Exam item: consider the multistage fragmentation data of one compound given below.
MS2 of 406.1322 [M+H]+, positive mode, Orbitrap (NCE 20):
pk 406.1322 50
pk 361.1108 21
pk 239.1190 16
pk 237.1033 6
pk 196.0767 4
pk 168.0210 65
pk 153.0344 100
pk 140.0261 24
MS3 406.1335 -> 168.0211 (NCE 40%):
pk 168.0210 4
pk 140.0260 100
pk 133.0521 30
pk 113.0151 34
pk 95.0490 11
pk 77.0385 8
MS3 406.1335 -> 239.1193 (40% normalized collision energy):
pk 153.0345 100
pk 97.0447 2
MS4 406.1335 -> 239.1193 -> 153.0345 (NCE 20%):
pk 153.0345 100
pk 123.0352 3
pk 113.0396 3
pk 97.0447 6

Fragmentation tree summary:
C20H22ClFN3O3+ -(C12H15FN2O2)-> C8H7ClNO+
C20H22ClFN3O3+ -(C8H6ClNO)-> C12H16FN2O2+ -(C4H10N2)-> C8H6FO2+
Best-fit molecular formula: C20H21ClFN3O3. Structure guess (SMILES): COc1ccc(F)cc1C(=O)N1CCN(C(C(N)=O)c2ccc(Cl)cc2)CC1.
